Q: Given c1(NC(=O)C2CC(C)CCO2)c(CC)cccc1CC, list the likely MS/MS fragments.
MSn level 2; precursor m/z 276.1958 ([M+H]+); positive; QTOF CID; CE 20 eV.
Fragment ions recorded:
faint (up to 5%): [258.1858 [C17H24NO+]]
moderate (5 to 30%): [150.1282 [C10H16N+], 81.0711 [C6H9+]]
intense (over 30%): [99.0812 [C6H11O+], 276.1971 [C17H26NO2+]]
